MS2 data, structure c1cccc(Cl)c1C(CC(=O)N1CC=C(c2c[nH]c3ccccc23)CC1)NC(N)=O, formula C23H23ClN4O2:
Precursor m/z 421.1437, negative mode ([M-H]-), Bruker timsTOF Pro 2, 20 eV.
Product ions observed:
168.082: 100
180.023: 17
180.082: 2
223.027: 53
240.055: 16
361.112: 9
378.136: 9
421.143: 54
CCS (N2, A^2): 211.1
